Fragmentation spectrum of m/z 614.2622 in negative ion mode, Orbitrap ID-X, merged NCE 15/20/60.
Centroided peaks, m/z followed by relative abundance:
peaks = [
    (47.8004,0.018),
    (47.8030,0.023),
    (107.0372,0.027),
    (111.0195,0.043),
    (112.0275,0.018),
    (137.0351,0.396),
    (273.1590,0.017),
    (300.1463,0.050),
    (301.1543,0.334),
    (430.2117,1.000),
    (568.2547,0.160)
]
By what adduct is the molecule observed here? [M+HCOO]-
Elemental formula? C32H35N5O5
Structural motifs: amide; methoxy; nitro; urea; benzene ring; indole
Name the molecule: ML-18
Q: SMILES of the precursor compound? COc1ccc(C2(CNC(=O)C(Cc3c[nH]c4ccccc34)NC(=O)Nc3ccc([N+](=O)[O-])cc3)CCCCC2)cc1
